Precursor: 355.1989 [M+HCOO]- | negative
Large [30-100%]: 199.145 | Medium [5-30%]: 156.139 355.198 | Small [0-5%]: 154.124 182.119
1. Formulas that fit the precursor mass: C15H26N4O3 (+0.7 ppm), C13H28F2N4S (+1.4 ppm), C14H30O7 (+5.0 ppm), C13H25F3N4O (+8.5 ppm); 14 CHNOPSFCl formulas within 10 ppm
2. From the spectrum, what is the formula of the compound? C15H26N4O3
3. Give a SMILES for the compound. Cc1noc(CCNC(=O)NC(C)(CO)C2CCCCC2)n1
4. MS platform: Bruker timsTOF Pro 2
5. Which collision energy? stepped 20/40/60 eV
6. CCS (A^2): 190.9
